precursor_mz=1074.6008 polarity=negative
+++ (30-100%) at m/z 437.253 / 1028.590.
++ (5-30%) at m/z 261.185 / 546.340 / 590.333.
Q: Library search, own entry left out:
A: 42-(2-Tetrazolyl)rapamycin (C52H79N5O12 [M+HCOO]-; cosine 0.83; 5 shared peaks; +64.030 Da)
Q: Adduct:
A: [M+HCOO]-
Q: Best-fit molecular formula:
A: C56H87NO16
Q: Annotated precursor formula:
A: C57H88NO18-
Q: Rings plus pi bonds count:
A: 14
Q: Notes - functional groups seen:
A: ester, lactone, lactam, ketone, alcohol, methoxy, piperidine
Q: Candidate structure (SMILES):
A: COC1CC2CCC(C)C(O)(O2)C(=O)C(=O)N2CCCCC2C(=O)OC(C(C)CC2CCC(OC(=O)C(C)(CO)CO)C(OC)C2)CC(=O)C(C)C=C(C)C(O)C(OC)C(=O)C(C)CC(C)C=CC=CC=C1C
Q: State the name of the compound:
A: Temsirolimus
Q: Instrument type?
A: Orbitrap ID-X
Q: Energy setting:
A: 15% (normalized)
